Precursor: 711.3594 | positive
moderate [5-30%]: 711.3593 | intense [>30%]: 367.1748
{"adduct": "[2M+Na]+", "formula": "C18H24N4O3", "instrument": "Bruker timsTOF Pro 2", "collision_energy": "20 eV", "ccs": "279.0"}
